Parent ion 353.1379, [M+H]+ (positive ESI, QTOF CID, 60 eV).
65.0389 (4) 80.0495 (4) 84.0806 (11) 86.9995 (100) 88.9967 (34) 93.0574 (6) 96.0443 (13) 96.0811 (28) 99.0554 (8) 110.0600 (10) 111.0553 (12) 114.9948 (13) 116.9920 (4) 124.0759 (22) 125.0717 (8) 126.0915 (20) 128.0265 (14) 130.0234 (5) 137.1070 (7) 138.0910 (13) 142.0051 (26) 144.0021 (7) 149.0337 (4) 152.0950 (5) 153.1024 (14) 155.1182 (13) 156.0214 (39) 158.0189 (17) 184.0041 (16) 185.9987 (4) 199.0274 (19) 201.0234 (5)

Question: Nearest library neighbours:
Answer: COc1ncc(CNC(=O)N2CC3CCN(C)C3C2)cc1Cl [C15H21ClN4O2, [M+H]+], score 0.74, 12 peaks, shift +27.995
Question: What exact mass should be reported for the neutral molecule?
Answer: 352.1302
Question: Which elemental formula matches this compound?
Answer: C16H21ClN4O3
Question: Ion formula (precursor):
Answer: C16H22ClN4O3+
Question: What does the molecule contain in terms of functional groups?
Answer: lactam, methoxy, urea, pyridine, piperidine, aryl chloride
Question: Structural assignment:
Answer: COc1ncc(CNC(=O)N2CCCC3C(=O)N(C)CC32)cc1Cl
